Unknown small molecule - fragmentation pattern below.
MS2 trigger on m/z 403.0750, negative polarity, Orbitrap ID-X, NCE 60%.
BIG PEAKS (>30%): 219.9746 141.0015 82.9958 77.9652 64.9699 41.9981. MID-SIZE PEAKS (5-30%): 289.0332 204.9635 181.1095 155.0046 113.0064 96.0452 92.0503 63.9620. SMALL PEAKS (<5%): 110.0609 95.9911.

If [M-H]- is correct, the neutral compound is 403.0750 + 1.0073 = 404.0823 Da.
Within 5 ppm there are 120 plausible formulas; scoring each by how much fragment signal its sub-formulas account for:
C17H17ClN6O2S +0.1 ppm, 100%
C14H20N4O6S2 -0.4 ppm, 100%
C16H17N6O3PS +0.6 ppm, 100%
C12H14F2N8O4S -1.0 ppm, 97%
Coverage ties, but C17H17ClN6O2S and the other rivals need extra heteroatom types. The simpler C14H20N4O6S2 is right (-0.4 ppm; RDBE 7).
Key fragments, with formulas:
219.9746 C6H6NO4S2-, loss of C8H13N3O2
141.0015 C6H5O2S-, loss of C8H14N4O4S
82.9958 C4H3S-, loss of C10H16N4O6S
77.9652 NO2S-, loss of C14H19N3O4S
41.9981 CNO-, loss of C13H19N3O5S2; cyanate
Substructure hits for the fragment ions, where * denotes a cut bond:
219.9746 *N(*)S(=O)(=O)c1cc(C(=O)OC)cs1
141.0015 *c1cc(C(=O)OC)cs1
82.9958 *c1csc(*)c1
So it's COC(=O)c1csc(S(=O)(=O)N2CCN(C(C)C(=O)NC(N)=O)CC2)c1, which fits C14H20N4O6S2.
